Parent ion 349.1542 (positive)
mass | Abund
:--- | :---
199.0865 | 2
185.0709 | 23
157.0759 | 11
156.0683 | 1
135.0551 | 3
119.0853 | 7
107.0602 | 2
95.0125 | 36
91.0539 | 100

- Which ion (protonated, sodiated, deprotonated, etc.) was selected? [M+H]+
- Which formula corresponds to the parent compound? C21H20N2O3
- Are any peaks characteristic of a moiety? 91.0539 = benzyl/tropylium
- Determine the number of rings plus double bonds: 13
- Can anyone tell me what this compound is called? N-{2-[(2-phenylbutanoyl)amino]phenyl}-2-furamide
- Resolved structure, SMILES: CCC(C(=O)Nc1ccccc1NC(=O)c1ccco1)c1ccccc1
- MS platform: Orbitrap ID-X
- Energy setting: NCE 60
